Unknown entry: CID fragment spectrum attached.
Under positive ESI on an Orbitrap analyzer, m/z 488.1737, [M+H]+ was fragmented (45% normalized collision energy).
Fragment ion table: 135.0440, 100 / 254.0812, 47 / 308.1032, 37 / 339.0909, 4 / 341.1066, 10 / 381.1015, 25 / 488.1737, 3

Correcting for [M+H]+, the parent compound comes out at 488.1737 - 1.0073 = 487.1664 Da.
Candidates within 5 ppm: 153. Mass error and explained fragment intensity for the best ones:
C25H29NO7S -0.1 ppm, 100%
C23H23F2N5O5 -0.6 ppm, 100%
C26H25N5O3S -2.8 ppm, 100%
C25H29NO7S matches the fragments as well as C26H25N5O3S; still, the formula is C26H25N5O3S (-2.8 ppm, RDBE 17).
Formulas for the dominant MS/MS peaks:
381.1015 C19H17N4O3S+, loss of C7H9N
341.1066 C17H17N4O2S+, loss of C9H9NO
339.0909 C17H15N4O2S+, loss of C9H11NO
135.0440 C8H7O2+, loss of C18H19N5OS; methylenedioxybenzyl or methoxybenzoyl
Proposed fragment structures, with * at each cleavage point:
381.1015 *C(=O)CSc1nnc(-c2ccc(NC(=O)c3ccccc3OC)cc2)n1C
341.1066 *Sc1nnc(-c2ccc(NC(=O)c3ccccc3OC)cc2)n1C
339.0909 *Sc1nnc(-c2ccc(NC(=O)c3ccccc3OC)cc2)n1C
135.0440 *C(=O)c1ccccc1OC
Structure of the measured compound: 2-methoxy-N-[4-(4-methyl-5-{[2-oxo-2-(4-toluidino)ethyl]sulfanyl}-4H-1,2,4-triazol-3-yl)phenyl]benzamide, C26H25N5O3S, c1cc(NC(=O)c2ccccc2OC)ccc1-c1nnc(SCC(=O)Nc2ccc(C)cc2)n1C.
